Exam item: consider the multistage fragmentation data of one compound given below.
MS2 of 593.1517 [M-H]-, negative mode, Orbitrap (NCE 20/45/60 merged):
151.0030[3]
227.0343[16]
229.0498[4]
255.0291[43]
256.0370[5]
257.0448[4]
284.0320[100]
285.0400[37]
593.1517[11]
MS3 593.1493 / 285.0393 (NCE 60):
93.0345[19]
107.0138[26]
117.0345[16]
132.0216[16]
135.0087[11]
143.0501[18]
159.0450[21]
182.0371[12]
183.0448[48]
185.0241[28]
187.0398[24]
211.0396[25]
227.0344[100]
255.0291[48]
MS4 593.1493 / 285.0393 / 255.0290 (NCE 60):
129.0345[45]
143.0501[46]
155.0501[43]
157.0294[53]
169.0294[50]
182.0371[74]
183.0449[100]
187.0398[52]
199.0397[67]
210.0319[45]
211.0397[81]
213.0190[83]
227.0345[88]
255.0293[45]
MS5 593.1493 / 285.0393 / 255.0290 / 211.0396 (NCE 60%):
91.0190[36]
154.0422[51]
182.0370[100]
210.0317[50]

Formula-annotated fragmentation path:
C27H29O15-, minus C12H20O9 gives C15H9O6-, minus CH2O gives C14H7O5-, minus CO2 gives C13H7O3-
- Molecular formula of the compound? C27H30O15
- Canonical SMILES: CC1OC(OCC2OC(Oc3c(-c4ccc(O)cc4)oc4cc(O)cc(O)c4c3=O)C(O)C(O)C2O)C(O)C(O)C1O
- Common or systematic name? Kaempferol 3-robinobioside
